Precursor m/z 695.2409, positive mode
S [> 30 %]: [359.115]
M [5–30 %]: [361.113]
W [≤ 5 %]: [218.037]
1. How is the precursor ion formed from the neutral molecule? [2M+Na]+
2. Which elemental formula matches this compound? C15H20N4O3S
3. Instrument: Bruker timsTOF Pro 2
4. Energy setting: 40 eV
5. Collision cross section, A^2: 254.2
